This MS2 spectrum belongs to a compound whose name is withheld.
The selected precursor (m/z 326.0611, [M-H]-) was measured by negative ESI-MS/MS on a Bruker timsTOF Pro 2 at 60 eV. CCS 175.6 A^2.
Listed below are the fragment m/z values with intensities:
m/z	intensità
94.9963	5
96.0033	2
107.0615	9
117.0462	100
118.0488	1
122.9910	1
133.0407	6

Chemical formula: C16H13N3O3S. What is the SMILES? N(C(=O)Cc1cccs1)c1ccccc1-n1ccc(C(=O)O)n1. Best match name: 1-{2-[2-(thiophen-2-yl)acetamido]phenyl}-1H-pyrazole-3-carboxylic acid.
